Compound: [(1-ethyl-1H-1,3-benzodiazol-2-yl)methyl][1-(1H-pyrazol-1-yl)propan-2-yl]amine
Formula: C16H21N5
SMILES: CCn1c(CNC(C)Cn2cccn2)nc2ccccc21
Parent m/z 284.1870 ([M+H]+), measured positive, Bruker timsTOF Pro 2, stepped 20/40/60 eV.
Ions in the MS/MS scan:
strong (>30%): 147.092 [C9H11N2+] 159.092 [C10H11N2+] 284.188 [C16H22N5+]
medium (5-30%): 70.065 [C4H8N+] 91.054 92.050 [C6H6N+] 118.065 119.061 [C7H7N2+] 131.061 [C8H7N2+] 138.103 [C7H12N3+]
weak (<5%): 77.039 [C6H5+] 81.045 [C4H5N2+] 104.050 109.076 [C6H9N2+] 117.057 133.075 [C8H9N2+] 216.150 [C13H18N3+]
